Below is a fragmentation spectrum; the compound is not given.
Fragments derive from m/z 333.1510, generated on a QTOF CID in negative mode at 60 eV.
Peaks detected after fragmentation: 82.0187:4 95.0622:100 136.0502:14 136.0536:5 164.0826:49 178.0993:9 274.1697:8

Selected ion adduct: [M-H]-
State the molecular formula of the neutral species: C15H22N6OS
What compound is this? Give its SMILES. Cc1cc(C)n(CC2CCCCN2CC(=O)Nc2nncs2)n1
